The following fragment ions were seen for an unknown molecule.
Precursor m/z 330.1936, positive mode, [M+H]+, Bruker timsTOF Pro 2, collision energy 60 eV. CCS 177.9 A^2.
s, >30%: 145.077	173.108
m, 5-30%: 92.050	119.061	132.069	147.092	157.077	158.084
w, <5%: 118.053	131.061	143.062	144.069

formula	C17H23N5O2
smiles	CCn1c(C(C)NC(=O)CNC(=O)NC2CC2)nc2ccccc21
